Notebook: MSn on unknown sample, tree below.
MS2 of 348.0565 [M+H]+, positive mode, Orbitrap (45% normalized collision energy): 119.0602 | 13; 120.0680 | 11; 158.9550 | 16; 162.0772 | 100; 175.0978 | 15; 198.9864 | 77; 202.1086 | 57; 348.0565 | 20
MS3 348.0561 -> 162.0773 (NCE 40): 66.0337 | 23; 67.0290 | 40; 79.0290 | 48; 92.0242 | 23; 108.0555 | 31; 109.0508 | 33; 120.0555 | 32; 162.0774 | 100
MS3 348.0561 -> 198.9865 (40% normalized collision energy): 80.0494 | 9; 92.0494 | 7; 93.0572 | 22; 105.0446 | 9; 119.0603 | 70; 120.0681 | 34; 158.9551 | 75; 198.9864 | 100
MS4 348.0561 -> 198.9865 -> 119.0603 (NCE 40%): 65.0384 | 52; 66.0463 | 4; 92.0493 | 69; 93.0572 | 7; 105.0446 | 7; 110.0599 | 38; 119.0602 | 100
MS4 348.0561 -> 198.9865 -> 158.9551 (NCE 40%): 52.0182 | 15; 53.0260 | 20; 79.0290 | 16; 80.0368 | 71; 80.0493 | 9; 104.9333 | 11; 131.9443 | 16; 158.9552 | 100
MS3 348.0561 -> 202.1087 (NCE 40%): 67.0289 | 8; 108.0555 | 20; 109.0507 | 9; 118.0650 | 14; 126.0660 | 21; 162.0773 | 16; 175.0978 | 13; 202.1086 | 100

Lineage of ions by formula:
C13H15BrN7+ -(C6H7BrN2)-> C7H8N5+
C13H15BrN7+ -(C6H7N5)-> C7H8BrN2+ -(BrH)-> C7H7N2+
C13H15BrN7+ -(C6H7N5)-> C7H8BrN2+ -(C3H4)-> C4H4BrN2+
C13H15BrN7+ -(C3H3BrN2)-> C10H12N5+
FORMULA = C13H14BrN7
SMILES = Cc1cc(N2CC(Cn3cc(Br)cn3)C2)n2ncnc2n1
